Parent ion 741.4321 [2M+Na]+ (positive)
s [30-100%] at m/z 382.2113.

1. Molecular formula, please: C20H29N3O3
2. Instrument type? Bruker timsTOF Pro 2
3. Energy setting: 40 eV
4. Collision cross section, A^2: 282.8
